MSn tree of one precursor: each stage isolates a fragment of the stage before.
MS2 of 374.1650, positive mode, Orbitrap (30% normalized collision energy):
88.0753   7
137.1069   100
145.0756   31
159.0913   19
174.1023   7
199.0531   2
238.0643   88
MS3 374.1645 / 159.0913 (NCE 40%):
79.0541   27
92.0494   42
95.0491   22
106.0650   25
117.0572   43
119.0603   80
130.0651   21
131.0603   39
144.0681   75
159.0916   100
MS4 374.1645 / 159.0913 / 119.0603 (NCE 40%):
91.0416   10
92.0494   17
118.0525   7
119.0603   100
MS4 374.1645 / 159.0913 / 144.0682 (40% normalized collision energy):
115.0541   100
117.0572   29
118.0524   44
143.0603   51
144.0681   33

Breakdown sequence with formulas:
C18H24N5O2S+, minus C8H13N3O2S gives C10H11N2+, minus C3H4 gives C7H7N2+
C18H24N5O2S+, minus C8H13N3O2S gives C10H11N2+, minus CH3 gives C9H8N2+
What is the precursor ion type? [M+H]+. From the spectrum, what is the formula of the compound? C18H23N5O2S. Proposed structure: Cn1nc2c(c1S(=O)(=O)NCCc1nn(C)c3ccccc13)CCCC2.
